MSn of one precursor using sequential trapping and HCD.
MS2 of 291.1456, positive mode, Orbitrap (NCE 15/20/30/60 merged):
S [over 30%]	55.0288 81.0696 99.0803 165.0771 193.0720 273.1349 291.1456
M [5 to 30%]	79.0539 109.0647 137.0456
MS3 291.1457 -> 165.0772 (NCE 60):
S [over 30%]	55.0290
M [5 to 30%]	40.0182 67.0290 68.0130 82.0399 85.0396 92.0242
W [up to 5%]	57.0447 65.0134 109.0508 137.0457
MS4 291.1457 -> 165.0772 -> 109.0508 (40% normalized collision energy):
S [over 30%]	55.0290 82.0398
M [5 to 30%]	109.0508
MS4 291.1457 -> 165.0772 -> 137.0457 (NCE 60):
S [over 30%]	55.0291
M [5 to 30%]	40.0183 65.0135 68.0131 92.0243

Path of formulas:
C14H19N4O3+ -(C7H10O2)-> C7H9N4O+ -(C3H4O)-> C4H5N4+
C14H19N4O3+ -(C7H10O2)-> C7H9N4O+ -(C2H4)-> C5H5N4O+
{"adduct": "[M+H]+", "formula": "C14H18N4O3", "smiles": "OC1(c2nc(-c3cnc(OCC)cn3)no2)CCCCC1"}
